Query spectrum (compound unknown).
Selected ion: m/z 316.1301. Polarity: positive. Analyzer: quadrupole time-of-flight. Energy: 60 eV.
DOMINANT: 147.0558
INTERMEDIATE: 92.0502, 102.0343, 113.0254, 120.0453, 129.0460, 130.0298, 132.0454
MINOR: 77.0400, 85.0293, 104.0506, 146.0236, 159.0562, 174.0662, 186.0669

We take [M+H]+, so the intact neutral weighs 316.1301 - 1.0073 = 315.1228 Da.
Even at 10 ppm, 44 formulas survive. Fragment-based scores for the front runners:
C9H17N9O2S +0.7 ppm, 98%
C16H17N3O4 +2.9 ppm, 100%
C10H18N7O3P +6.2 ppm, 100%
C9H14FN9O3 +7.8 ppm, 100%
Rather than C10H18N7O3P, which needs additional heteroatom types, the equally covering C16H17N3O4 is selected (+2.9 ppm, RDBE 10).
Which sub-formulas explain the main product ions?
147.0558 C8H7N2O+, loss of C8H11NO3
132.0454 C8H6NO+, loss of C8H12N2O3
130.0298 C8H4NO+, loss of C8H14N2O3
129.0460 C8H5N2+, loss of C8H13NO4
120.0453 C7H6NO+, loss of C9H12N2O3
113.0254 C5H5O3+, loss of C11H13N3O
92.0502 C6H6N+, loss of C10H12N2O4
Fragment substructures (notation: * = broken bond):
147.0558 *c1nc2ccccc2c(=O)[nH]1
113.0254 *C(=O)C1CC1C(=O)O
Formula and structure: C16H17N3O4; CCN(Cc1nc2ccccc2c(=O)[nH]1)C(=O)C1CC1C(=O)O
